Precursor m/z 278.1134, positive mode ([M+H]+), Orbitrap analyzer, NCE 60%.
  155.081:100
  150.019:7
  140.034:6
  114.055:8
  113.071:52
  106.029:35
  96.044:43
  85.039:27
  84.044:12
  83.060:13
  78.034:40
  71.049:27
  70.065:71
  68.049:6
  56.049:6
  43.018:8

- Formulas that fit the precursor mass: C13H15N3O4 (-0.5 ppm), C13H21ClFNS (-2.2 ppm), C8H16ClN7O2 (+2.6 ppm); 10 CHNOPSFCl formulas within 5 ppm
- Assigned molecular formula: C13H15N3O4
- Formula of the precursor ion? C13H16N3O4+
- Fragment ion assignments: 155.081 C7H11N2O2+; 113.071 C5H9N2O+; 106.029 C6H4NO+; 96.044 C5H6NO+; 83.060 C4H7N2+; 78.034 C5H4N+; 71.049 C4H7O+; 70.065 C4H8N+
- Functional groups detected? carboxylic acid; amide; pyridine; pyrrolidine
- Connectivity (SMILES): CC(=O)NC1CCN(C(=O)c2ccc(C(=O)O)nc2)C1
